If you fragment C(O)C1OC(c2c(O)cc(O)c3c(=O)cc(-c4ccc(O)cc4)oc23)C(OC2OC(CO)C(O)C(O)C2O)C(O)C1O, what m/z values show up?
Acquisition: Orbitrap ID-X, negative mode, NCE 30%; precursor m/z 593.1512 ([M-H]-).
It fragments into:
Peak m/z	Int.
59.014	5
71.014	3
89.024	4
101.024	4
269.044	2
285.169	3
293.044	100
307.116	2
311.054	26
413.086	37
473.107	3
